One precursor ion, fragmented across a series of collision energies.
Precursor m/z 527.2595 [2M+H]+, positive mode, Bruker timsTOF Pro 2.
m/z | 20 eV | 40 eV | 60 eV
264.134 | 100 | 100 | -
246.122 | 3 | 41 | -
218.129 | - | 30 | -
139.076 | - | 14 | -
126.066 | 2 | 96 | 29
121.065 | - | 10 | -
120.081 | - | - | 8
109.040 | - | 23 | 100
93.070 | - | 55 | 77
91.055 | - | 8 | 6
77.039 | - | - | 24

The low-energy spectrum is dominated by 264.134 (C13H18N3O3+), the high-energy spectrum by 109.040 (C5H5N2O+).
FRAGMENTS: 264.134 C13H18N3O3+, 246.122 C13H16N3O2+, 218.129 C12H16N3O+, 139.076 C8H11O2+, 126.066 C5H8N3O+, 121.065 C8H9O+, 109.040 C5H5N2O+, 93.070 C7H9+
FORMULA: C13H17N3O3
NAME: rac-(1R,5R,6S)-6-(4-methyl-1H-pyrazole-3-amido)bicyclo[3.2.0]heptane-3-carboxylic acid
SMILES: C12CC(C(=O)O)CC1C(NC(=O)c1n[nH]cc1C)C2
